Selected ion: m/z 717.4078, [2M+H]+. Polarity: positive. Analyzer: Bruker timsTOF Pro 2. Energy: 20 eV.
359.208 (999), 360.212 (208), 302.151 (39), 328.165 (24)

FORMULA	C19H26N4O3
FRAGMENTS	359.208 C19H27N4O3+, 302.151 C16H20N3O3+
RDBE	9
SMILES	CCN(Cc1occc1C)C(=O)C1CCC(=O)N(C)C1c1ccnn1C
